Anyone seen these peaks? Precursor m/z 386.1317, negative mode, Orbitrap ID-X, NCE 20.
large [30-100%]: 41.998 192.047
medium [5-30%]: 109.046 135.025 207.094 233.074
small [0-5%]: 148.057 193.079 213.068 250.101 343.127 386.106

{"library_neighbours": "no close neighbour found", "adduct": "[M-H]-", "neutral_mass": "387.1394", "formula": "C20H19F2N3O3", "fragments": "233.074 C12H10FN2O2-; 192.047 C10H7FNO2-; 41.998 CNO-", "diagnostic_ions": "41.998 = cyanate", "smiles": "O=C(Cc1cccc(F)c1)NCC(=O)N1CCNC(=O)C1c1ccccc1F"}
